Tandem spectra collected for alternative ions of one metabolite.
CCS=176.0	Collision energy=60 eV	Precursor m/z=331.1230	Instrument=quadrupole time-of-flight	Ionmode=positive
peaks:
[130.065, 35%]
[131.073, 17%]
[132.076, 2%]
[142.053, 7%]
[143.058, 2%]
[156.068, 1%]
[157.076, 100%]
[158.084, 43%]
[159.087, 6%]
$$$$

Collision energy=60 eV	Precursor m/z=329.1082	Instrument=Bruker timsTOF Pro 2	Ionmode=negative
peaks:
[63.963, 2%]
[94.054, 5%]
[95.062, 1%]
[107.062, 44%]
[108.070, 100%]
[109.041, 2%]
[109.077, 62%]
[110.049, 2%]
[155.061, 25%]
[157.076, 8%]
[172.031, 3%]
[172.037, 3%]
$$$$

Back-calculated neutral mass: 330.1157 from 331.1230 as [M+H]+; 330.1155 from 329.1082 as [M-H]-.
- Predicted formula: C16H18N4O2S
- Main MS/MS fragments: from the [M+H]+ precursor, 157.076 C10H9N2+; 142.053 C9H6N2+; 130.065 C9H8N+
- Structure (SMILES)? Cc1ccc(NS(=O)(=O)c2c(C)nn(C)c2C)c2cccnc12
- Any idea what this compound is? 1,3,5-trimethyl-N-(8-methylquinolin-5-yl)-1H-pyrazole-4-sulfonamide
